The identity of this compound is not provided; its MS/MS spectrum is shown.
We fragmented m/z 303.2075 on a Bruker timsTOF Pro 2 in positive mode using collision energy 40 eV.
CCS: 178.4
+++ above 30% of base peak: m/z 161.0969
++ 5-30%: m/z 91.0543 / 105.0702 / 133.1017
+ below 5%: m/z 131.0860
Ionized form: [M+H]+
Formula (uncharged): C18H26N2O2
Which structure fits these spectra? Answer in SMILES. CNC(=O)C1(C)CCN(C(=O)c2cccc(C(C)(C)C)c2)C1
